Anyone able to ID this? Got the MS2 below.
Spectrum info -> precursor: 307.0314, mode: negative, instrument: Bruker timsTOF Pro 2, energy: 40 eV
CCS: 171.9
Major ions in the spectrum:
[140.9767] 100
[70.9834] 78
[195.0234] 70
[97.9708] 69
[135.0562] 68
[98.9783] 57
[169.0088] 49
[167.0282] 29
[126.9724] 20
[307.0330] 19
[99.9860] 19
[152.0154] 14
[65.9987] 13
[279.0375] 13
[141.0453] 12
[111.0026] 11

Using [M-H]-, the arithmetic 307.0314 + 1.0073 gives 308.0387 Da for M.
Taking C14H13ClN2O2S from the 84 candidates at 10 ppm (+0.2 ppm error, RDBE 9).
Taking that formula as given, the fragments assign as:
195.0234 C8H7N2O2S-, loss of C6H5Cl
167.0282 C7H7N2OS-, loss of C7H5ClO
140.9767 C4HN2O2S-, loss of C10H11Cl
97.9708 C3NOS-, loss of C11H12ClNO
70.9834 C2HNS-, loss of C12H11ClNO2
Give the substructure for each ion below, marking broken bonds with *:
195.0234 *C1CCCN1C(=O)c1csc(=O)[nH]1
140.9767 *N(*)C(=O)c1csc(=O)[nH]1
97.9708 *c1csc(=O)[nH]1
Compound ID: 4-[2-(2-chlorophenyl)pyrrolidine-1-carbonyl]-2,3-dihydro-1,3-thiazol-2-one; molecular formula C14H13ClN2O2S; SMILES O=C(c1csc(=O)[nH]1)N1CCCC1c1ccccc1Cl
